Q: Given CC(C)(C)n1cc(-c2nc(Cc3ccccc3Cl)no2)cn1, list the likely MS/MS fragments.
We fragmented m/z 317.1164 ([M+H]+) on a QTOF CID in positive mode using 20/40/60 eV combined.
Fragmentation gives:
Mass	intensity
89.0389	10
95.0245	100
98.9999	4
125.0158	88
131.0611	3
132.0689	25
151.0872	10
167.0380	12
261.0541	35
317.1171	53
